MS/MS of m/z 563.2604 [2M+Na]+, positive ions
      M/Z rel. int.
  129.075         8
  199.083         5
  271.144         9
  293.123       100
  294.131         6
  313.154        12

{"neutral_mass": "270.1368", "formula": "C16H18N2O2", "precursor_ion": "C32H36N4NaO4+", "instrument": "Bruker timsTOF Pro 2", "collision_energy": "40 eV", "ccs": "238.8"}
